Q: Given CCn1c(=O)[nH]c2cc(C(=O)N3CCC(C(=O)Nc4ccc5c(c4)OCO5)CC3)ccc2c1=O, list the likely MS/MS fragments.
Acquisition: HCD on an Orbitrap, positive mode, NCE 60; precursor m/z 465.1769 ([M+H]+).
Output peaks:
strong (>30%): 217.060
medium (5-30%): 118.029 133.040 161.034 161.071 175.050 189.066 207.076
weak (<5%): 138.055 179.045 189.029
